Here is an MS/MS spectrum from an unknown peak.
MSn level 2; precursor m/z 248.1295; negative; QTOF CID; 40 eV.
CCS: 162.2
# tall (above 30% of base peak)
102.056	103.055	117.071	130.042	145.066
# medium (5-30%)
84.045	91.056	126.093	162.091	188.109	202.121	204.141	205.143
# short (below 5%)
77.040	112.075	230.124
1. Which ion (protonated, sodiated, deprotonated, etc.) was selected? [M-H]-
2. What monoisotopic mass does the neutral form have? 249.1365
3. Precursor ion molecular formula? C14H18NO3-
4. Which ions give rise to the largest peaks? 117.071 C9H9-, 103.055 C8H7-, 102.056 C4H8NO2-
5. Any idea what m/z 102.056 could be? C4H8NO2-
6. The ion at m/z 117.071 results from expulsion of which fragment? C5H9NO3
7. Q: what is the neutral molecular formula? C14H19NO3
8. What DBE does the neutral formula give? 6
9. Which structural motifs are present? carboxylic acid, amide, benzene ring
10. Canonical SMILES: CC(Cc1ccccc1)C(=O)NCCCC(=O)O
